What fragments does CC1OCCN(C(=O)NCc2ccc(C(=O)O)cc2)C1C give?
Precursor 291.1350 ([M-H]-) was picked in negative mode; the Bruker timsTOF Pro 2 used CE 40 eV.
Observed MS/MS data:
104.050 | 7 (C7H6N-)
114.091 | 6 (C6H12NO-)
132.044 | 3 (C8H6NO-)
157.098 | 100 (C7H13N2O2-)
247.146 | 32 (C14H19N2O2-)
